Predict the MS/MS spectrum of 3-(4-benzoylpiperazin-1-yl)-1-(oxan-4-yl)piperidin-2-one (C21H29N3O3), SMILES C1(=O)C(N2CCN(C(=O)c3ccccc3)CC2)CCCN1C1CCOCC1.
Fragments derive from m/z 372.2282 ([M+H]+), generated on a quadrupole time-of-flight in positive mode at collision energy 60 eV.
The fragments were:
{174.092, 0.12} C11H12NO+ / {154.123, 0.05} C9H16NO+ / {148.076, 0.04} C9H10NO+ / {110.097, 0.07} C7H12N+ / {105.034, 1.00} C7H5O+ / {77.039, 0.53} C6H5+
CCS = 198.4
